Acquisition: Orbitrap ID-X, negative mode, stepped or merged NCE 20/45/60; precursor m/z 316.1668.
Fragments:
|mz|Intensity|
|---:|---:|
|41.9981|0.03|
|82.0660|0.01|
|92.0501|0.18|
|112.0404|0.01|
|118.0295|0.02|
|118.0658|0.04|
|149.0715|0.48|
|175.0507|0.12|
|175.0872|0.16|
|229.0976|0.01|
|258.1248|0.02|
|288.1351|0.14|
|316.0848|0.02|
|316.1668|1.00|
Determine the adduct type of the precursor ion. [M-H]-. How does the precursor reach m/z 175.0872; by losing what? C7H11NO2. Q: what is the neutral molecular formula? C17H23N3O3. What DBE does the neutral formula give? 8. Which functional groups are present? amide, tertiary amine, benzene ring, morpholine. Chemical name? N-methyl-3-[1-(morpholin-4-yl)cyclobutaneamido]benzamide. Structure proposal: CNC(=O)c1cccc(NC(=O)C2(N3CCOCC3)CCC2)c1.
